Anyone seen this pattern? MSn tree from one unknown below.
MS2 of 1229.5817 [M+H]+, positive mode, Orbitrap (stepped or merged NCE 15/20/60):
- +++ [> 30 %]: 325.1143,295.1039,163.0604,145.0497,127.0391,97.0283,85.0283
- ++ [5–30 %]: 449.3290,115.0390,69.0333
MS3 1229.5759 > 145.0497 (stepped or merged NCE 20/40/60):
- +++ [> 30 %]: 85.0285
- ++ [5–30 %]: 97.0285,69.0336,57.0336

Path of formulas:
C56H93O29+ -(C50H84O25)-> C6H9O4+
Which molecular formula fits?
C56H92O29
Best-matching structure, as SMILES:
CC1CCC2(OC1)OC1C(O)C3C4CCC5CC(OC6OC(CO)C(OC7OC(CO)C(O)C(OC8OCC(O)C(O)C8O)C7OC7OC(CO)C(O)C(OC8OC(CO)C(O)C(O)C8O)C7O)C(O)C6O)C(O)CC5(C)C4CCC3(C)C1C2C
Which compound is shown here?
Digitonin
